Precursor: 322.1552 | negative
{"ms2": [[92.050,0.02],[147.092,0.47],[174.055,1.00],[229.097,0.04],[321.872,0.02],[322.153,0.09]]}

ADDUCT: [M-H]-
FORMULA: C19H21N3O2
SMILES: CC(=NNC(=O)CCC(=O)Nc1ccccc1)c1ccc(C)cc1
INSTRUMENT: Orbitrap ID-X
COLLISION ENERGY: 15% (normalized)
